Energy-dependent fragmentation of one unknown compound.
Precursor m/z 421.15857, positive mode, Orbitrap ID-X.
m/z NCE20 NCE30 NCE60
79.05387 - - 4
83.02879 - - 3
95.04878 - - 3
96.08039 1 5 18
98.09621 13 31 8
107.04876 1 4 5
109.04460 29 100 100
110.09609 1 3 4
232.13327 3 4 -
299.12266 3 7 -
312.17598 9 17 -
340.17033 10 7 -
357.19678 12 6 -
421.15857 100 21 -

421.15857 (C21H26FN2O4S+) rules the low-energy spectrum, and 109.04460 (C7H6F+) rules the high-energy one.
Question: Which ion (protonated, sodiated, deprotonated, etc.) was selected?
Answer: [M+H]+
Question: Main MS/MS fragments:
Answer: 109.04460 C7H6F+; 98.09621 C6H12N+; 96.08039 C6H10N+
Question: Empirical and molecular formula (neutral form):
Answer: C21H25FN2O4S
Question: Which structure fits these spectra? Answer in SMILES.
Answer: O=C(COc1ccccc1)N1CCC(CNS(=O)(=O)Cc2cccc(F)c2)CC1
